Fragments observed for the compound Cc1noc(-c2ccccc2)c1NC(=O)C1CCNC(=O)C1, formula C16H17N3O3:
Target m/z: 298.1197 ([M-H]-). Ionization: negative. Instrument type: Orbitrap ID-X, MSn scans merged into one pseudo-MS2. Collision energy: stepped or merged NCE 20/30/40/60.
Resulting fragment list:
41.998 27
104.051 3
116.051 11
131.037 3
132.045 5
160.040 24
173.072 32
185.036 4
199.051 100
200.059 9
201.067 12
298.119 7
